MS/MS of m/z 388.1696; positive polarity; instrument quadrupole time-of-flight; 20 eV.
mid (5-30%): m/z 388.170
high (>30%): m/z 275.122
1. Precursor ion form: [M+H]+
2. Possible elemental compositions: C20H23ClFN5 (-0.7 ppm), C20H25N3O3S (+1.7 ppm), C12H29N5O5S2 (+3.4 ppm), C16H25N3O8 (-4.8 ppm); 94 CHNOPSFCl formulas within 10 ppm
3. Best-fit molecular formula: C20H25N3O3S
4. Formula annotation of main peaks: 275.122 C15H19N2OS+
5. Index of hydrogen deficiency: 10
6. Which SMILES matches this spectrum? COc1ccccc1-c1csc(C2CCN(C(=O)C(C)NC(C)=O)CC2)n1
